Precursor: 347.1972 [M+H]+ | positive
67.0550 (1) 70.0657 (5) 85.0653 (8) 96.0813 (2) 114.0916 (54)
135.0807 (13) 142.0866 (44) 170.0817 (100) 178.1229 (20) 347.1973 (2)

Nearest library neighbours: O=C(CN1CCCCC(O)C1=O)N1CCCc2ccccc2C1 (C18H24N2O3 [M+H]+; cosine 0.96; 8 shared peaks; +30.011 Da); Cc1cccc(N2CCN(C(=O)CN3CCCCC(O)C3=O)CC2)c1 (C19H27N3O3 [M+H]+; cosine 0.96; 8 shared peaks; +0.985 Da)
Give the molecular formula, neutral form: C19H26N2O4
Candidate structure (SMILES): COc1ccc2c(c1)N(C(=O)CN1CCCCC(O)C1=O)CCCC2
What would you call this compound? 3-hydroxy-1-[2-(8-methoxy-2,3,4,5-tetrahydro-1H-1-benzazepin-1-yl)-2-oxoethyl]azepan-2-one
Which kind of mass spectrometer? Bruker timsTOF Pro 2
Energy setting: 20/40/60 eV combined
CCS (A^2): 179.4
